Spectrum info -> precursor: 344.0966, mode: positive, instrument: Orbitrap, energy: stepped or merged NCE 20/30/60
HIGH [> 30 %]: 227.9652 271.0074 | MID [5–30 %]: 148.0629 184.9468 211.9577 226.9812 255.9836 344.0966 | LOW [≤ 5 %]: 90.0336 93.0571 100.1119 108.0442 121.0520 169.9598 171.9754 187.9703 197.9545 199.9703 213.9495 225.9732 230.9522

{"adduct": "[M+H]+", "formula": "C14H22BrN3O2", "fragments": "271.0074 C10H12BrN2O2+; 227.9652 C8H7BrNO2+; 226.9812 C8H8BrN2O+", "class": "Benzenoids > Phenol ethers > Aminophenyl ethers", "groups": "amide, methoxy, tertiary amine, aniline nitrogen, benzene ring, aryl bromide", "smiles": "CCN(CC)CCNC(=O)c1cc(Br)c(N)cc1OC", "name": "bromopride"}
